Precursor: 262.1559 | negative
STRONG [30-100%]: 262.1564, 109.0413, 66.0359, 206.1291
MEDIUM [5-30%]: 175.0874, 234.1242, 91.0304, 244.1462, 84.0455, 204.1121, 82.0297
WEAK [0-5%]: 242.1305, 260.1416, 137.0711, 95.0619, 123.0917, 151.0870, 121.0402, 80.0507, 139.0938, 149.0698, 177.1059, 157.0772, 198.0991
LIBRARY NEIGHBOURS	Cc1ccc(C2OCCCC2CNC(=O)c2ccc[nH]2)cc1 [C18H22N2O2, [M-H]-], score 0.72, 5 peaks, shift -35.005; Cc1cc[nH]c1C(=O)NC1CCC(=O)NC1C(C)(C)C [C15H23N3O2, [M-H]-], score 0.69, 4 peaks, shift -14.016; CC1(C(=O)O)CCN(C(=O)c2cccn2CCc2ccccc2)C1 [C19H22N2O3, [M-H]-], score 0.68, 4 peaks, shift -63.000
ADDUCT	[M-H]-
CANDIDATE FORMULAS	C14H21N3O2 (-0.8 ppm), C7H18FN9O (+5.1 ppm), C12H26NO3P (-7.0 ppm), C13H26ClNO2 (-7.7 ppm), C10H17N9 (+9.4 ppm); 9 CHNOPSFCl formulas within 10 ppm
FORMULA	C14H21N3O2
FRAGMENTS	234.1242 C12H16N3O2-, 206.1291 C11H16N3O-, 175.0874 C10H11N2O-, 109.0413 C5H5N2O-, 66.0359 C4H4N-
NEUTRAL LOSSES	C2H4 (ethylene) to 234.1242
GROUPS	amide; alcohol; tertiary amine; pyrrolidine
SMILES	O=C(NC1CCCC1N1CCC(O)C1)c1ccc[nH]1
INSTRUMENT	Bruker timsTOF Pro 2
COLLISION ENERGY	40 eV
CCS	161.7
